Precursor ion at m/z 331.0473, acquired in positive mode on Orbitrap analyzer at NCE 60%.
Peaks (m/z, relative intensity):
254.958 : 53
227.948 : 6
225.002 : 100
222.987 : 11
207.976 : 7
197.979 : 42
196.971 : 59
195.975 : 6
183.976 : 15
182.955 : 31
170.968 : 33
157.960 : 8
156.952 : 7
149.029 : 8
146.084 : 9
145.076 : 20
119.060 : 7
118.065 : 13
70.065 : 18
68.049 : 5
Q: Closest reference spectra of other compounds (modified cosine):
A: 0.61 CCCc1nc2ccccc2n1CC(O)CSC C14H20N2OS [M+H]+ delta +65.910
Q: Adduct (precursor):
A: [M+H]+
Q: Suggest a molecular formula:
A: C13H19BrN2OS
Q: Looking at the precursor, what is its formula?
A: C13H20BrN2OS+
Q: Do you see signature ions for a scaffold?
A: 70.065 = pyrrolinium (proline/pyrrolidine immonium)
Q: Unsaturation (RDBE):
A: 5
Q: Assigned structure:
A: CC(C)(C)[S+]([O-])N1CCCC1c1cncc(Br)c1
Q: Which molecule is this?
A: 3-bromo-5-((S)-1-((S)-tert-butylsulfinyl)pyrrolidin-2-yl)pyridine
